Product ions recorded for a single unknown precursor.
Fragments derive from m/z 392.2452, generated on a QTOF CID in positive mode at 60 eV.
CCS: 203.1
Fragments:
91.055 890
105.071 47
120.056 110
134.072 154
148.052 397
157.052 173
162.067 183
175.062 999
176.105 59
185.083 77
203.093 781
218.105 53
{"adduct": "[M+H]+", "neutral_mass": "391.2372", "precursor_ion": "C23H30N5O+", "fragments": "218.105 C10H12N5O+, 203.093 C10H11N4O+, 185.083 C10H9N4+, 175.062 C8H7N4O+, 157.052 C8H5N4+, 120.056 C6H6N3+, 105.071 C8H9+, 91.055 C7H7+", "diagnostic_ions": "91.055 = benzyl/tropylium", "formula": "C23H29N5O", "rdbe": "12", "groups": "amide; benzene ring; pyrazole", "smiles": "CCn1cc(-c2nn(C)cc2C(=O)NCC2(Cc3ccccc3)CCCC2)cn1"}
